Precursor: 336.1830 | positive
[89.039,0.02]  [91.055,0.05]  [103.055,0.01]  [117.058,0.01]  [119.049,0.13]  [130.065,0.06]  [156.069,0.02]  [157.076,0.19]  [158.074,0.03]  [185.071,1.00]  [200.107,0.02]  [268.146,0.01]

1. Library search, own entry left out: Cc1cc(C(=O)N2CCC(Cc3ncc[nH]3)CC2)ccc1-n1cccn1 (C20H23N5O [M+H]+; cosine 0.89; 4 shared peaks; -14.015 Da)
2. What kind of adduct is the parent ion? [M+H]+
3. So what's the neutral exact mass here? 335.1746
4. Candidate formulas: C8H24ClF2N9O (-0.9 ppm), C19H21N5O (+3.3 ppm), C16H25N5OS (-6.7 ppm), C17H31Cl2NO (-7.6 ppm); 25 CHNOPSFCl formulas within 10 ppm
5. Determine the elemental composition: C19H21N5O
6. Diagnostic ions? 91.055 = benzyl/tropylium
7. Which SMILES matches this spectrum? O=C(c1cccc(Cn2ccnc2)c1)N1CCCC(n2cccn2)C1
8. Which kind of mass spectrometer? Bruker timsTOF Pro 2
9. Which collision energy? 40 eV
